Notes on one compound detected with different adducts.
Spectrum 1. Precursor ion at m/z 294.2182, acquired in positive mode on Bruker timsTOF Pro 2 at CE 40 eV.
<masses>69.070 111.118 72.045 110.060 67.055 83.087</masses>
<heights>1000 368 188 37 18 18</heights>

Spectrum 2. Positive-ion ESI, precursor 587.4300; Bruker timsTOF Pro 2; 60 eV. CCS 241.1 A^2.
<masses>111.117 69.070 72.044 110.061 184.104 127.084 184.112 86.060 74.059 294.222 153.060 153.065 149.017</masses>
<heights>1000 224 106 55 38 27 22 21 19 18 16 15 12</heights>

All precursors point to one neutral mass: 293.2109 from 294.2182 as [M+H]+; 293.2114 from 587.4300 as [2M+H]+.
Anyone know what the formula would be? C16H27N3O2
Fragmentation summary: from the [M+H]+ precursor, 111.118 C8H15+; 110.060 C6H8NO+; 69.070 C5H9+
What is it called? 1-(1-cyclohexylethyl)-3-(3-ethyl-5-methyl-1,2-oxazol-4-yl)-1-methylurea
Please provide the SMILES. CCc1noc(C)c1NC(=O)N(C)C(C)C1CCCCC1
